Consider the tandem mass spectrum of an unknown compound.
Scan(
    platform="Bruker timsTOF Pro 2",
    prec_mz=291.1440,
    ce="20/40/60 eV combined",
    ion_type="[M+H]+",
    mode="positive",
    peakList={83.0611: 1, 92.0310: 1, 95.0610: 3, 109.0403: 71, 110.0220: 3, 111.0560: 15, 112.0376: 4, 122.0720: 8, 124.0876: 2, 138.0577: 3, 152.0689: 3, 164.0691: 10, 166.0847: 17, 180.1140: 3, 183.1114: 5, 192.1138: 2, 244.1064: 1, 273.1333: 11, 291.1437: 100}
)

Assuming [M+H]+, subtracting the adduct gives 291.1440 - 1.0073 = 290.1367 Da for the neutral.
21 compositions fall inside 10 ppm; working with C12H17F3N4O (+4.4 ppm; RDBE 5).
Peak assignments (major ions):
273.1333 C12H16F3N4+, loss of water (H2O)
166.0847 C7H11F3N+, loss of C5H7N3O
164.0691 C7H9F3N+, loss of C5H9N3O
111.0560 C5H7N2O+, loss of C7H11F3N2
109.0403 C5H5N2O+, loss of C7H13F3N2
Annotation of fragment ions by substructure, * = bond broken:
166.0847 *CC1CCN(CC(F)(F)F)C1
164.0691 *CC1CCN(CC(F)(F)F)C1
111.0560 *C(=O)c1cc(C)[nH]n1
109.0403 *C(=O)c1cc(C)[nH]n1
So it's Cc1cc(C(=O)NCC2CCN(CC(F)(F)F)C2)n[nH]1, which fits C12H17F3N4O.
